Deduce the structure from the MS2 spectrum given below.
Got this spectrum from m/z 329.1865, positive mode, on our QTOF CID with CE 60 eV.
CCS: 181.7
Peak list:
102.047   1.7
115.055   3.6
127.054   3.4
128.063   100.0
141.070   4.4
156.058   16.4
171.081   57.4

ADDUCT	[M+H]+
FORMULA	C19H24N2O3
GROUPS	amide; methoxy; tertiary amine; benzene ring; pyrrolidine
SMILES	c1c(CN2CCCC2(COC)C(N)=O)ccc2cc(OC)ccc12
NAME	2-(methoxymethyl)-1-[(6-methoxynaphthalen-2-yl)methyl]pyrrolidine-2-carboxamide
